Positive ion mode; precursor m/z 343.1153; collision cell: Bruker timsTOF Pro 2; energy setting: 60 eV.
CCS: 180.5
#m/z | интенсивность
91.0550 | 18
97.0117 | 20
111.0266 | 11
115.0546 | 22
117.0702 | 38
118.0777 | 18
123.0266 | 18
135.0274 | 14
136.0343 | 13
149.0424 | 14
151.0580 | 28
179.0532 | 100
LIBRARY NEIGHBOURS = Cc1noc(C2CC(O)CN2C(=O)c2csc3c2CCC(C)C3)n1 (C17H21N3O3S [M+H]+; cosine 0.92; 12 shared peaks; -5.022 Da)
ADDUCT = [M+H]+
FORMULA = C15H22N2O3S2
PRECURSOR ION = C15H23N2O3S2+
FRAGMENTS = 179.0532 C10H11OS+; 151.0580 C9H11S+; 149.0424 C9H9S+; 136.0343 C8H8S+; 135.0274 C8H7S+; 123.0266 C7H7S+; 111.0266 C6H7S+; 97.0117 C5H5S+
RDBE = 6
SMILES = CC1CCc2c(C(=O)N3CCC(S(N)(=O)=O)CC3)csc2C1
NAME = 1-(6-methyl-4,5,6,7-tetrahydro-1-benzothiophene-3-carbonyl)piperidine-4-sulfonamide
